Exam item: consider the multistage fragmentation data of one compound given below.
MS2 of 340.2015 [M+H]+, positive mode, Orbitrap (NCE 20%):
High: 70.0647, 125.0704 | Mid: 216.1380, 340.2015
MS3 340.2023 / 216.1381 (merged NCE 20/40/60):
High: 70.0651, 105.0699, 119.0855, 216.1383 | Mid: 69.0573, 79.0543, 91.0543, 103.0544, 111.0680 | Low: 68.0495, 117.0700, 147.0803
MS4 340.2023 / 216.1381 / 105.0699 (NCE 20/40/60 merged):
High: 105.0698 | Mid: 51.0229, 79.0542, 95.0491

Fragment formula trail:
C20H26N3O2+, minus C6H8N2O gives C14H18NO+, minus C6H9NO gives C8H9+
Deduce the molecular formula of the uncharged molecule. C20H25N3O2. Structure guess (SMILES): Cc1cccc(CCC(=O)N2CCC(Oc3cc(C)nc(C)n3)C2)c1.
